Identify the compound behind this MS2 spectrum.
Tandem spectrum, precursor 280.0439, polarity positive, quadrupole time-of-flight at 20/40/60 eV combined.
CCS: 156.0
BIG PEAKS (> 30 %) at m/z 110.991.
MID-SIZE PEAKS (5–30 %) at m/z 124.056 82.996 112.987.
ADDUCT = [M+H]+
FORMULA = C13H10FNO3S
NAME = 2-(2-fluorophenyl)-2-[(thiophen-3-yl)formamido]acetic acid
SMILES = O=C(NC(C(=O)O)c1ccccc1F)c1ccsc1
